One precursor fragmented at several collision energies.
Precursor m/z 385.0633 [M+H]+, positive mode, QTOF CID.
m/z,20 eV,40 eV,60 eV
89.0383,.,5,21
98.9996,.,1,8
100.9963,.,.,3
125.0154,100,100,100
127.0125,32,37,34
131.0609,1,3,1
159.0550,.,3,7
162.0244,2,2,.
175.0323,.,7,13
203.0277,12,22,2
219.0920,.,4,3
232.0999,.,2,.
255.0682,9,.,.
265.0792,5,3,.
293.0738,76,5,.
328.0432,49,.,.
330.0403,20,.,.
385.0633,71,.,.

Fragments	125.0154 C7H6Cl+, 89.0383 C7H5+
Formula	C17H13ClN6OS
Smiles	O=C(CSc1nc2ccccc2c2nnnn12)NCc1ccccc1Cl
